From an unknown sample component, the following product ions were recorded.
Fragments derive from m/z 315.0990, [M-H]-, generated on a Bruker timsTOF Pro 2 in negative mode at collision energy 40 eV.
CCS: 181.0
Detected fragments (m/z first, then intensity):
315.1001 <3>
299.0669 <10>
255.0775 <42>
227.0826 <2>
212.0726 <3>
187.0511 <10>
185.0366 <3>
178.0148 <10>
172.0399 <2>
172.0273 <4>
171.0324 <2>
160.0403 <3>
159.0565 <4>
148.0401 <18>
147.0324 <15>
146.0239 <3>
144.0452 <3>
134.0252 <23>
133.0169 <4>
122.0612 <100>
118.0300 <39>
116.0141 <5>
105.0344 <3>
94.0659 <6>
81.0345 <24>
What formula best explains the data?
C16H16N2O5
2D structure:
N(C(=O)c1oc(C2CC2)nc1C)c1ccc(C(=O)O)c(OC)c1
